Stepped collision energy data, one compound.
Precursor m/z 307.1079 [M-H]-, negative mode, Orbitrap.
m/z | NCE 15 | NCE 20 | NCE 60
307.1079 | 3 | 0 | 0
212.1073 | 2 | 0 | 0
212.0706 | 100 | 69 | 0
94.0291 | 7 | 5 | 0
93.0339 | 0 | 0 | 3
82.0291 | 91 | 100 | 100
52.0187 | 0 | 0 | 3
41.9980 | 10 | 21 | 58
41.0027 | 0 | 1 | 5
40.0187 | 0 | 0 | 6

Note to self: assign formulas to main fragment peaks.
212.0706 C13H10NO2-; 41.9980 CNO-
Neutral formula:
C18H16N2O3
Translate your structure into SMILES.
Cc1oncc1CNC(=O)c1ccc(Oc2ccccc2)cc1
